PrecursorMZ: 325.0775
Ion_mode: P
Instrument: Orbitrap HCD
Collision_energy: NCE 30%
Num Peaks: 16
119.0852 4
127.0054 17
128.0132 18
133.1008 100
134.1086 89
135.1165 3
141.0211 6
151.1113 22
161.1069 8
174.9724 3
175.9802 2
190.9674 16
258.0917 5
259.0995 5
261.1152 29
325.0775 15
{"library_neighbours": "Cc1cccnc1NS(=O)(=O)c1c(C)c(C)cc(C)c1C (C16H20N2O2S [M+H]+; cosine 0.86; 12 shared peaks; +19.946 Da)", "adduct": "[M+H]+", "neutral_mass": "324.0699", "candidate_formulas": "C13H11ClF2N6 (+0.1 ppm), C15H17ClN2O2S (+0.9 ppm), C8H16F3N2O6P (+1.3 ppm), C24H8N2 (+4.6 ppm); 49 CHNOPSFCl formulas within 5 ppm", "formula": "C15H17ClN2O2S", "fragments": "190.9674 C5H4ClN2O2S+; 134.1086 C10H14+; 133.1008 C10H13+; 127.0054 C5H4ClN2+; 119.0852 C9H11+", "smiles": "Cc1cc(C)c(C)c(S(=O)(=O)Nc2ccc(Cl)cn2)c1C"}
